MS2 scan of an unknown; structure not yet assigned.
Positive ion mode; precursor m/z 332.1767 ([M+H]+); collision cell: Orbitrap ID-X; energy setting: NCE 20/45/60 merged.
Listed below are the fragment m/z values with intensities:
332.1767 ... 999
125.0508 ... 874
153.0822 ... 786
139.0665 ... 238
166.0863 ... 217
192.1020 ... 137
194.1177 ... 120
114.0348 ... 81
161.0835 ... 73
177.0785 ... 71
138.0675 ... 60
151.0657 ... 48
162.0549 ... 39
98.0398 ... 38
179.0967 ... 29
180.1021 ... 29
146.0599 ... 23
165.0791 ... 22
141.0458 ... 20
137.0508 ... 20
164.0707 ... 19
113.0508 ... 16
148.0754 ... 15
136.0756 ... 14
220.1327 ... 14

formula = C18H22FN3O2
smiles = COc1cc(OC)cc(N2CCCN(c3cccc(F)n3)CC2)c1
